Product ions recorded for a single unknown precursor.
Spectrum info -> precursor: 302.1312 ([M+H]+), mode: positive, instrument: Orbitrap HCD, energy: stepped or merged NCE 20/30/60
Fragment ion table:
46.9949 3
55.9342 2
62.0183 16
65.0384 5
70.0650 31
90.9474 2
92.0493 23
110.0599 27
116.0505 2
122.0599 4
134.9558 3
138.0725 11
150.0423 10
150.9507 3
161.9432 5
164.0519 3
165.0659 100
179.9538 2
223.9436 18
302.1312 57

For [M+H]+ the neutral molecule weighs 302.1312 - 1.0073 = 301.1239.
The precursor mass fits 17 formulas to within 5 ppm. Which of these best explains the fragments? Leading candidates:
C13H17F2N3O3 +0.4 ppm, 80%
C9H16FN9S +1.9 ppm, 67%
C7H18F2N7O2P +3.8 ppm, 70%
C16H16FN3O2 +4.2 ppm, 75%
Only C13H17F2N3O3 explains m/z 138.0725, assigning it to C5H10F2NO+; C16H16FN3O2 does not.
Fragment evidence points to C13H17F2N3O3; deviation +0.4 ppm, 6 rings plus double bonds.
Observed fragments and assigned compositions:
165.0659 C8H9N2O2+, loss of C5H9F2NO
150.0423 C7H6N2O2+, loss of C6H12F2NO
138.0725 C5H10F2NO+, loss of C8H8N2O2
122.0599 C7H8NO+, loss of C6H10F2N2O2
110.0599 C6H8NO+, loss of C7H10F2N2O2
92.0493 C6H6N+, loss of C7H12F2N2O3
70.0650 C4H8N+, loss of C9H10F2N2O3; pyrrolinium (proline/pyrrolidine immonium)
Substructures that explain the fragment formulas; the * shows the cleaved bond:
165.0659 *C(=O)Nc1nc(C)ccc1OC
138.0725 *N1CCC(OC(F)F)C1
122.0599 *c1nc(C)ccc1OC
92.0493 *c1ccc(C)nc1*
Verdict: COc1ccc(C)nc1NC(=O)N1CCC(OC(F)F)C1 (formula C13H17F2N3O3).
